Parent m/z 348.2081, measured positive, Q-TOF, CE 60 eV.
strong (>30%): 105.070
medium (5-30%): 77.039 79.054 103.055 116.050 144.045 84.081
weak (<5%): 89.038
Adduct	[M+H]+
Formula	C22H25N3O
Smiles	c1(C(=O)NC2CCN(C(C)c3ccccc3)CC2)cccc(CC#N)c1
